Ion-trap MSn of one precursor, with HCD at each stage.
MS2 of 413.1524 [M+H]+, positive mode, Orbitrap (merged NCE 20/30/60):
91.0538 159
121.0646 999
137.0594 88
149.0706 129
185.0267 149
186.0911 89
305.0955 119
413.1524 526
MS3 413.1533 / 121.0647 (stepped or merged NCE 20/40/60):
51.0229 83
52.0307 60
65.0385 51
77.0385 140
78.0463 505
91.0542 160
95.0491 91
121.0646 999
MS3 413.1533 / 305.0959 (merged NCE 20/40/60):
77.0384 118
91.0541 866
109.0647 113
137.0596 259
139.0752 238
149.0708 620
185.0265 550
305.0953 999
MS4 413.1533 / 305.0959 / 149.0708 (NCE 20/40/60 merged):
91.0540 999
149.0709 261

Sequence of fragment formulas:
C22H25N2O4S+, minus C14H16N2O3S gives C8H9O+
C22H25N2O4S+, minus C7H8O gives C15H17N2O3S+
- Identify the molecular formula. C22H24N2O4S
- Compound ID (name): 2-(4-methoxy-3-methylbenzenesulfonyl)-1-(4-methoxyphenyl)-1H,2H,3H,4H-pyrrolo[1,2-a]pyrazine
- Tentative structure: c1ccn2c1C(c1ccc(OC)cc1)N(S(=O)(=O)c1ccc(OC)c(C)c1)CC2
